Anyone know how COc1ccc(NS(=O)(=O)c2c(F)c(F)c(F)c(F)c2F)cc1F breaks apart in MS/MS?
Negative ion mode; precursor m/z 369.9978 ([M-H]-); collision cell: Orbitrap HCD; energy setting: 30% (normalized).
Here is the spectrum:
# m/z	Abund (%)	Annotation
166.9923	100
271.0053	6
291.0113	20
334.9665	6	C12H2F5NO3S-
354.9725	14	C12H3F6NO3S-
369.9960	4	C13H6F6NO3S-
